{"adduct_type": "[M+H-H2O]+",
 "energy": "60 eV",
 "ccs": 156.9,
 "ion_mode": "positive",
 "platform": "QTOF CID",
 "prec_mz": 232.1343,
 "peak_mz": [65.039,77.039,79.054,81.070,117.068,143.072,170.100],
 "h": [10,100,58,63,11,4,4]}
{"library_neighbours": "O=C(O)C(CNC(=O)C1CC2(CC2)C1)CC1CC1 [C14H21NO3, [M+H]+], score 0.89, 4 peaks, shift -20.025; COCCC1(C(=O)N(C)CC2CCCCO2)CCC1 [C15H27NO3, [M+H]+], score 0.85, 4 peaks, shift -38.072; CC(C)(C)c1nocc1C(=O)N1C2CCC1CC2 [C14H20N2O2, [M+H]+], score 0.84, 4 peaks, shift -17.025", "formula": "C14H19NO3", "fragments": "81.070 C6H9+, 79.054 C6H7+, 77.039 C6H5+", "smiles": "O=C(O)C1CC1C1CC1NC(=O)C12CCCC1C2"}
